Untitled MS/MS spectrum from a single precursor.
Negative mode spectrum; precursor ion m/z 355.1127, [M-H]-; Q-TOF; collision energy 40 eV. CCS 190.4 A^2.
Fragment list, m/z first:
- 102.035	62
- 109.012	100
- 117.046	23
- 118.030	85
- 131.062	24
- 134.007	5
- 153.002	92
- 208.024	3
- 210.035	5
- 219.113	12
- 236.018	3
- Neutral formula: C19H20N2O3S
- Predicted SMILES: COCC(C)(O)CNC(=O)c1ccccc1Sc1ccccc1C#N
